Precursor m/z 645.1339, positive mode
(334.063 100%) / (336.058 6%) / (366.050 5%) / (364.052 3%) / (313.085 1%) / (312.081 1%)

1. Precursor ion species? [2M+Na]+
2. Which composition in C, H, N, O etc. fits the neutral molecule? C16H13N3O2S
3. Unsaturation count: 12
4. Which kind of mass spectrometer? Bruker timsTOF Pro 2
5. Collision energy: 40 eV
6. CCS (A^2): 236.5
